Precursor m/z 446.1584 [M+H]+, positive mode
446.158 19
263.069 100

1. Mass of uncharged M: 445.1517
2. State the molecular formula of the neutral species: C21H24ClN5O4
3. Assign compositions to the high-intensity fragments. 263.069 C12H12ClN4O+
4. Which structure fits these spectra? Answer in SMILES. COc1cc(NC(=O)C2CCCN(c3nnc4ccc(Cl)cn34)C2)cc(OC)c1OC
5. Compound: 1-{6-CHLORO-[1,2,4]TRIAZOLO[4,3-A]PYRIDIN-3-YL}-N-(3,4,5-TRIMETHOXYPHENYL)PIPERIDINE-3-CARBOXAMIDE
6. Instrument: Orbitrap ID-X
7. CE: NCE 20%
